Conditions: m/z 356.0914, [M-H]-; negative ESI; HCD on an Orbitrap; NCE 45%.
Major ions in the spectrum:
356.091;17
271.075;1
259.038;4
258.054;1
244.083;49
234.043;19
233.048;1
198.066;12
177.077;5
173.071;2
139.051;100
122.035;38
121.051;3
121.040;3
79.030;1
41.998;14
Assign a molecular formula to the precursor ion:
C17H15ClN5O2-
What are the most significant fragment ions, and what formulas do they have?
244.083 C11H10N5O2-, 234.043 C11H9ClN3O-, 198.066 C11H8N3O-, 122.035 C5H4N3O-, 121.040 C6H5N2O-, 41.998 CNO-
Calculated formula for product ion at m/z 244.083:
C11H10N5O2-
Give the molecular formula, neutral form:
C17H16ClN5O2
Which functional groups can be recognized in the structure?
amide; benzene ring; pyrazole; pyrimidine; aryl chloride
Connectivity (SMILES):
c1(=O)nc(-n2nc(C)cc2NC(=O)c2ccccc2Cl)[nH]c(C)c1C
